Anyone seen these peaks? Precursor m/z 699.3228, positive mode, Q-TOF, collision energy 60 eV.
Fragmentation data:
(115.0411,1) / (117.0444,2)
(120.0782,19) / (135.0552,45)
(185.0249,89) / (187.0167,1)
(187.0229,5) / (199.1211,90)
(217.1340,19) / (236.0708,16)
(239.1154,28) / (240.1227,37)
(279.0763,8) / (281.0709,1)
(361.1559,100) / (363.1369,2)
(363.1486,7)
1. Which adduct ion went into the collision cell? [2M+Na]+
2. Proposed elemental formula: C17H26N2O3S
3. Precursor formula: C34H52N4NaO6S2+
4. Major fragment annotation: 361.1559 C17H26N2NaO3S+; 239.1154 C13H16N2NaO+; 199.1211 C11H16N2Na+; 185.0249 C6H10NaO3S+; 135.0552 C7H7N2O+
5. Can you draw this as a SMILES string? CC(C)CS(=O)(=O)CC(=O)n1ccccc1=NC1CCCCC1
